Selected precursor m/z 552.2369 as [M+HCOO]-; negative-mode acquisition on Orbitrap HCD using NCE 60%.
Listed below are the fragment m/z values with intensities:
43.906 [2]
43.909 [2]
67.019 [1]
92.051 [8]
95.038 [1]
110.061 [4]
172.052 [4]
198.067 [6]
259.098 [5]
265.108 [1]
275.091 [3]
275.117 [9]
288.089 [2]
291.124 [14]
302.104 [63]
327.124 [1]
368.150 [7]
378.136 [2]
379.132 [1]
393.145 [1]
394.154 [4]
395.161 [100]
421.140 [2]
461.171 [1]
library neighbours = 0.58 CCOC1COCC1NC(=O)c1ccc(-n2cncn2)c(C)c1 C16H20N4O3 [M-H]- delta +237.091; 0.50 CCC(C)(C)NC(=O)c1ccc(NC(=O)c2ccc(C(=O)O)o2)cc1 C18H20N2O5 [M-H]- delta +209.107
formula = C29H29N7O2
fragments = 395.161 C23H19N6O-, 302.104 C17H12N5O-, 92.051 C6H6N-
class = Anilides
name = JNK-IN-8
smiles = Cc1cc(NC(=O)c2cccc(NC(=O)C=CCN(C)C)c2)ccc1Nc1nccc(-c2cccnc2)n1
